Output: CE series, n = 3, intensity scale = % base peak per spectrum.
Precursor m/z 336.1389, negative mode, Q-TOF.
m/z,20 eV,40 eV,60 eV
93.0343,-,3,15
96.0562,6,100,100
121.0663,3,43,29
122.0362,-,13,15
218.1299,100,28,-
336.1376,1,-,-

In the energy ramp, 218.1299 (C12H16N3O-) starts as the base peak and 96.0562 (C4H6N3-) ends as it.
1. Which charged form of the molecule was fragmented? [M-H]-
2. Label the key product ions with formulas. 218.1299 C12H16N3O-; 122.0362 C5H4N3O-; 121.0663 C8H9O-; 96.0562 C4H6N3-; 93.0343 C6H5O-
3. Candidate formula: C16H23N3O3S
4. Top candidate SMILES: Cc1cc(NC(=O)CC2=CCCCC2)n(C2CCS(=O)(=O)C2)n1
